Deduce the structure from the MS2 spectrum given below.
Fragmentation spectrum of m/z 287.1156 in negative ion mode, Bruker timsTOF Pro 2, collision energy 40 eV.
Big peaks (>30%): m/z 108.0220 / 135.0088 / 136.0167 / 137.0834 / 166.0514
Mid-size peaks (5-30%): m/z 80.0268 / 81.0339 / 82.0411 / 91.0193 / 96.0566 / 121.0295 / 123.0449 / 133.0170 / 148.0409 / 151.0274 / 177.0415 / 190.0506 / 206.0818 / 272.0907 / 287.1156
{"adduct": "[M-H]-", "neutral_mass": "288.1222", "formula": "C14H16N4O3", "rdbe": "9", "smiles": "COc1ccc(C(=O)NC2CCc3ncnn3C2)c(O)c1"}
